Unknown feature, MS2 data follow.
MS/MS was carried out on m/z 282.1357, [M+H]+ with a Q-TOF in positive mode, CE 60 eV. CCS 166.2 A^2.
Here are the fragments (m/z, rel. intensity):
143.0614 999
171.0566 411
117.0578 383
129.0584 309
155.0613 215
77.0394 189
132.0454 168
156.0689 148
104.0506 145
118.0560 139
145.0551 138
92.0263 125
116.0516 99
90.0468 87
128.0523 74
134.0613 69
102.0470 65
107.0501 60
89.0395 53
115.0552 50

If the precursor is [M+H]+, then M = 282.1357 - 1.0073 = 281.1284 Da.
Candidates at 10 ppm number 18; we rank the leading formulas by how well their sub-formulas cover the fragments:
C15H15N5O +2.7 ppm, 91%
C13H20N3O2P -3.2 ppm, 82%
C12H19N5OS -9.3 ppm, 82%
C12H16FN5O2 -1.3 ppm, 81%
C7H17ClFN9 +1.7 ppm, 76%
In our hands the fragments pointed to C15H15N5O: +2.7 ppm, RDBE 11.
Peak-by-peak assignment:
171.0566 C10H7N2O+, loss of C5H9N3
156.0689 C10H8N2+, loss of C5H8N3O
155.0613 C10H7N2+, loss of C5H9N3O
143.0614 C9H7N2+, loss of C6H9N3O
92.0263 C4H2N3+, loss of C11H14N2O
90.0468 C7H6+, loss of C8H10N5O
77.0394 C6H5+, loss of C9H11N5O; phenyl
Fragment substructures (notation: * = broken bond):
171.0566 *c1ccn(-c2ccc(OC)cc2)n1
156.0689 *Cc1ccn(-c2ccc(*)cc2)n1
155.0613 *Cc1ccn(-c2ccc(*)cc2)n1
143.0614 *c1ccc(-n2ccc(*)n2)cc1
Confirmed: COc1ccc(-n2ccc(CNc3cnccn3)n2)cc1 (C15H15N5O).
